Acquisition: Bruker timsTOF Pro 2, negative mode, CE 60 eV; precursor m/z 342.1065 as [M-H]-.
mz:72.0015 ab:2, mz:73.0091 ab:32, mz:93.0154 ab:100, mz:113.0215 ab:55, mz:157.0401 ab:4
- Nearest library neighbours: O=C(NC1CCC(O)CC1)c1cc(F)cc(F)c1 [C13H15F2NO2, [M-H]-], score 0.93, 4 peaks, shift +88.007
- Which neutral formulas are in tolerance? C21H17N3S (-1.6 ppm), C18H15F2N3O2 (+1.6 ppm), C16H20F2NO3P (-3.2 ppm); 71 CHNOPSFCl formulas within 10 ppm
- Which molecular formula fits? C18H15F2N3O2
- What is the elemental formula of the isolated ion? C18H14F2N3O2-
- Formula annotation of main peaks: 157.0401 C9H5N2O-, 113.0215 C6H3F2-
- Inferred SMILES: CNC(=O)Cn1ccc2ccc(NC(=O)c3cccc(F)c3F)cc21
- Name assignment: 2,3-difluoro-N-{1-[(methylcarbamoyl)methyl]-1H-indol-6-yl}benzamide
